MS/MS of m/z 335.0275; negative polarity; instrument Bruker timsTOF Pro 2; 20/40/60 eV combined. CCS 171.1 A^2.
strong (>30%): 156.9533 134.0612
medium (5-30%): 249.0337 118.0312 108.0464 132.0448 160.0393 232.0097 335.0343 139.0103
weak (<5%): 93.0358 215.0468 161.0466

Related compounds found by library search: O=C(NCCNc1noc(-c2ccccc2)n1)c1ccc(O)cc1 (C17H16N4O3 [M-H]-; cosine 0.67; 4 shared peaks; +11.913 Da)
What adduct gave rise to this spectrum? [M-H]-
Uncharged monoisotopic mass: 336.0351
Based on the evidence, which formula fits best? C13H12N4O3S2
Give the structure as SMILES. NC(=O)C1CN(C(=O)CSc2nncs2)c2ccccc2O1
